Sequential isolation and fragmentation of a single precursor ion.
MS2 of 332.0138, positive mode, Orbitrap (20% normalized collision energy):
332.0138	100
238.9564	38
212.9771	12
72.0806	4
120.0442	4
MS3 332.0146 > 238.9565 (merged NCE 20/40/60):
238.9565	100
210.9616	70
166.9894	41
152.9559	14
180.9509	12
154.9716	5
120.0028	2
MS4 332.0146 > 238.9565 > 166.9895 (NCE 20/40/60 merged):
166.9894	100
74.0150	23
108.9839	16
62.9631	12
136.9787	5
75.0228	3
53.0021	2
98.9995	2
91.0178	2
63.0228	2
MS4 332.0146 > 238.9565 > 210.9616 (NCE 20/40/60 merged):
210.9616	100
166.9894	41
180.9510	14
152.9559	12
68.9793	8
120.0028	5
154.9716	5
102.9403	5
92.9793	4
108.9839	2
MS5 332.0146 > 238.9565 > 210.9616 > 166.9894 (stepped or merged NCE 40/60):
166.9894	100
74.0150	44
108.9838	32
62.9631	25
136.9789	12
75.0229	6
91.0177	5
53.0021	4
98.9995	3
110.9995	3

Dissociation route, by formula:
C16H11ClNO3S+ -(C6H7N)-> C10H4ClO3S+ -(CO)-> C9H4ClO2S+ -(CS)-> C8H4ClO2+
1. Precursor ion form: [M+H]+
2. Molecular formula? C16H10ClNO3S
3. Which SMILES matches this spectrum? O=C(Nc1ccccc1)c1sc2cc3c(cc2c1Cl)OCO3
